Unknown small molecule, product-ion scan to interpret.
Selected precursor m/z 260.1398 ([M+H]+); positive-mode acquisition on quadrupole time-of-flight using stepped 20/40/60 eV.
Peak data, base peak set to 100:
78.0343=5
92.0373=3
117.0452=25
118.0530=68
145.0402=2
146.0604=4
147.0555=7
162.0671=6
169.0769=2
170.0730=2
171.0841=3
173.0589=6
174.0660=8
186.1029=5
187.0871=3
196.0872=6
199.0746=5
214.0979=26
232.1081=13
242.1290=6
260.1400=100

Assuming [M+H]+, what neutral mass results? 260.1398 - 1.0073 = 259.1325 Da.
Of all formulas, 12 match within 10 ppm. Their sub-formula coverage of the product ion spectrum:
C7H17N9S -0.9 ppm, 44%
C14H17N3O2 +1.7 ppm, 96%
C9H18ClN7 +5.0 ppm, 40%
C9H17F4N3O +6.7 ppm, 33%
C7H14FN9O +7.7 ppm, 87%
C14H17N3O2 was retained as the molecular formula: +1.7 ppm, RDBE 8, best fragment agreement.
Reading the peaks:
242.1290 C14H16N3O+, loss of water (H2O)
232.1081 C12H14N3O2+, loss of ethylene (C2H4)
214.0979 C12H12N3O+, loss of C2H6O
196.0872 C12H10N3+, loss of C2H8O2
174.0660 C9H8N3O+, loss of C5H10O
162.0671 C8H8N3O+, loss of C6H10O
147.0555 C8H7N2O+, loss of C6H11NO
118.0530 C7H6N2+, loss of C7H12NO2
117.0452 C7H5N2+, loss of C7H13NO2
Product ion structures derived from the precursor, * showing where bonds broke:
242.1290 *C(CNC(=O)c1ccc2nccn2c1)C1CCC1
174.0660 *CNC(=O)c1ccc2nccn2c1
162.0671 *NC(=O)c1ccc2nccn2c1
147.0555 *C(=O)c1ccc2nccn2c1
Result: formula C14H17N3O2, SMILES O=C(NCC(O)C1CCC1)c1ccc2nccn2c1
